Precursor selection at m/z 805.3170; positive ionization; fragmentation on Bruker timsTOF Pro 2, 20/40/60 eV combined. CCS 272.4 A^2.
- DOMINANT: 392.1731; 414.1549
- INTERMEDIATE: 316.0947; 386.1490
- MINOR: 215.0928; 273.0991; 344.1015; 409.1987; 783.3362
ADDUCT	[2M+Na]+
FORMULA	C21H21N5O3
PRECURSOR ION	C42H42N10NaO6+
SMILES	O=C(OC(C)C)c1cccc(-c2nnn(CC(=O)N3CCc4ccccc43)n2)c1
